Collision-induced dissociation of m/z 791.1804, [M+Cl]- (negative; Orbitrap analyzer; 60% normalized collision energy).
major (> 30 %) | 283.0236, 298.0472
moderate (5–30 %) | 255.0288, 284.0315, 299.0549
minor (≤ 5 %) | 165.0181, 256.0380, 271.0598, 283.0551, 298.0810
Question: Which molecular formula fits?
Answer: C33H40O20
Question: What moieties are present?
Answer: phenol, alcohol, methoxy, glycoside, benzene ring
Question: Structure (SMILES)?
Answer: COc1cc(O)c2c(=O)c(OC3OC(CO)C(O)C(O)C3OC3OCC(O)(CO)C3O)c(-c3ccc(OC4OC(CO)C(O)C(O)C4O)cc3)oc2c1
Question: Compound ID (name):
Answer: Complanatoside b
